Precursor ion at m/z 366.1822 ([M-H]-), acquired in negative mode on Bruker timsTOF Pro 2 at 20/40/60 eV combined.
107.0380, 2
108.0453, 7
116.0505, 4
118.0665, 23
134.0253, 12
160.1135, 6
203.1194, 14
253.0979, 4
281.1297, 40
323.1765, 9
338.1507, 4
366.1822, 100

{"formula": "C21H25N3O3", "fragments": "281.1297 C17H17N2O2-; 203.1194 C12H15N2O-; 118.0665 C8H8N-", "rdbe": "11", "smiles": "CCOc1ccccc1NC(=O)C(c1ccccc1)N1CC(C)(C(N)=O)C1"}
